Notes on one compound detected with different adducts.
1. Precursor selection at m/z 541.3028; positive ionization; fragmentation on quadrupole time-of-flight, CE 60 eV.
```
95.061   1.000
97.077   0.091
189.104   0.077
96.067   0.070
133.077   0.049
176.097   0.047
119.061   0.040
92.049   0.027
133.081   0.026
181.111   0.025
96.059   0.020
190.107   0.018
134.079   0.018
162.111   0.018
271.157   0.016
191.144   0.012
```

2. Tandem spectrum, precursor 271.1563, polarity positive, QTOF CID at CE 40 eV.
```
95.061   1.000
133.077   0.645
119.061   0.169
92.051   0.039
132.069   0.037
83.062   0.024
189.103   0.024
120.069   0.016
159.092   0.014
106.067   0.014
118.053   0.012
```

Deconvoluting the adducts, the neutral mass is 270.1478 from 541.3028 as [2M+H]+, 270.1490 from 271.1563 as [M+H]+.
State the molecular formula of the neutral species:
C15H18N4O
Determine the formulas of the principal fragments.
from the [2M+H]+ precursor, 133.077 C8H9N2+, 119.061 C7H7N2+, 97.077 C5H9N2+, 95.061 C5H7N2+
Structure, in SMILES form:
CC1CN(Cc2ccnn2C)c2ccccc2NC1=O
